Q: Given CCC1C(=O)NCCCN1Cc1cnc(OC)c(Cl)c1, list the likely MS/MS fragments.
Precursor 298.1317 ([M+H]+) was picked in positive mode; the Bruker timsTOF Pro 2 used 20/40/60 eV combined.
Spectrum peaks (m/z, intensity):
+++ (above 30% of base peak): 156.0219 [C7H7ClNO+] / 86.9996
++ (5-30%): 227.0944 [C11H16ClN2O+]
+ (below 5%): 114.9937 / 141.1026 [C7H13N2O+] / 270.1392 [C13H21ClN3O+] / 86.0956 [C5H12N+] / 157.0295 / 65.0393 [C5H5+]
CCS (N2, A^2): 171.4
